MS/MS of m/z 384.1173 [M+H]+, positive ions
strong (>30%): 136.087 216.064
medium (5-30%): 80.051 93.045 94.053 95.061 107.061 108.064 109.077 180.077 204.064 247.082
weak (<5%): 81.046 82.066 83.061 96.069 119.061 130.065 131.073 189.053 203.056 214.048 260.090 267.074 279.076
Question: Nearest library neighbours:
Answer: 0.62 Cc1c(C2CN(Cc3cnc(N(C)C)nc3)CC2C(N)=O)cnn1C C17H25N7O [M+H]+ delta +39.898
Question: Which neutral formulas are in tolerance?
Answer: C17H16F3N3O4 (+1.9 ppm), C14H23ClF5NOS (-2.3 ppm), C9H21ClF3N7O2S (-4.7 ppm), C12H25ClF2NO6P (+6.3 ppm), C9H24Cl2FN7O2S (+7.0 ppm); 135 CHNOPSFCl formulas within 10 ppm
Question: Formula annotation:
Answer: C17H16F3N3O4
Question: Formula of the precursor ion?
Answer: C17H17F3N3O4+
Question: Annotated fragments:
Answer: 247.082 C11H12F3NO2+; 216.064 C10H9F3NO+; 214.048 C10H7F3NO+; 204.064 C9H9F3NO+; 136.087 C7H10N3+
Question: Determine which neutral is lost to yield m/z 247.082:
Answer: C6H5N2O2
Question: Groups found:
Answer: carboxylic acid; tertiary amine; benzene ring; morpholine; trifluoromethyl
Question: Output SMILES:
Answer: C1(c2cccc(OC(F)(F)F)c2)CN(Cc2cnc(C(=O)O)cn2)CCO1
Question: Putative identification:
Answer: 5-({2-[3-(trifluoromethoxy)phenyl]morpholin-4-yl}methyl)pyrazine-2-carboxylic acid
Question: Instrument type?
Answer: Bruker timsTOF Pro 2
Question: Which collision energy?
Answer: 40 eV
Question: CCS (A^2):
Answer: 194.1
